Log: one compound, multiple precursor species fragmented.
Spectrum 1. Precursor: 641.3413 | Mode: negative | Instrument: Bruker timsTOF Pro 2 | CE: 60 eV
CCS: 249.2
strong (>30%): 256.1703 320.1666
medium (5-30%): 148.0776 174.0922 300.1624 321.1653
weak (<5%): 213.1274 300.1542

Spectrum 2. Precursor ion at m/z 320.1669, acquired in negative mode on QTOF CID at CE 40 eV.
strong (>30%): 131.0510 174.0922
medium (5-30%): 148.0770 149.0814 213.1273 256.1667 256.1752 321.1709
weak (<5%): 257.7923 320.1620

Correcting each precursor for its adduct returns 321.1743 from 641.3413 as [2M-H]-; 321.1742 from 320.1669 as [M-H]-.
So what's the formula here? C18H24FNO3
Write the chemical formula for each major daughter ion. from the [2M-H]- precursor, 320.1666 C18H23FNO3-; 256.1703 C17H22NO-; 174.0922 C11H12NO-
Compound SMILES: CC(NC(=O)CCc1ccc(C(=O)O)cc1)C1CCC(F)CC1
